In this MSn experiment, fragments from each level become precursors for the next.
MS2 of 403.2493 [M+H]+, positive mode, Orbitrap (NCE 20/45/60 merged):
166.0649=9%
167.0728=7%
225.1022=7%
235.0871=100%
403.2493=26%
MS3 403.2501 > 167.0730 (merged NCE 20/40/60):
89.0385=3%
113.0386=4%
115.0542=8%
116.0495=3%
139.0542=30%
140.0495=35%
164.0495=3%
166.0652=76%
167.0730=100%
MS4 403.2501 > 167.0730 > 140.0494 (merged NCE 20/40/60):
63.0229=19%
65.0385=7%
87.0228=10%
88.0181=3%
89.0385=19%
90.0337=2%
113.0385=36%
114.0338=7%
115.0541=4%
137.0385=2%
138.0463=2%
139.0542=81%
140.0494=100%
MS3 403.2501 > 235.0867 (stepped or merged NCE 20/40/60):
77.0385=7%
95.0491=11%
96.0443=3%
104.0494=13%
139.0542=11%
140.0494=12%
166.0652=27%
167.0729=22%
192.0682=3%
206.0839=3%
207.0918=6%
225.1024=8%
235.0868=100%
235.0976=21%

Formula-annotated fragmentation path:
C25H31N4O+ -(C10H20N2)-> C15H11N2O+
{"formula": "C25H30N4O", "smiles": "Cc1nc2cc(C(=O)N3CCCC(C4CCCNC4)C3)ccc2n1-c1ccccc1"}
